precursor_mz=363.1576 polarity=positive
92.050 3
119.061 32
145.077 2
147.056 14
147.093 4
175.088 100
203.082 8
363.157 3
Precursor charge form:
[M+H]+
What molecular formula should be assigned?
C19H18N6O2
What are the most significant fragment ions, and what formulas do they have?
175.088 C10H11N2O+; 147.056 C8H7N2O+; 119.061 C7H7N2+
Suggested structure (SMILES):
CCn1c(=O)n(CC(=O)Nc2cccc(-n3ccnn3)c2)c2ccccc21
Which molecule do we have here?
2-(3-ethyl-2-oxo-2,3-dihydro-1H-1,3-benzodiazol-1-yl)-N-[3-(1H-1,2,3-triazol-1-yl)phenyl]acetamide
Instrument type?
Bruker timsTOF Pro 2
Energy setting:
stepped 20/40/60 eV
CCS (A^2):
197.6
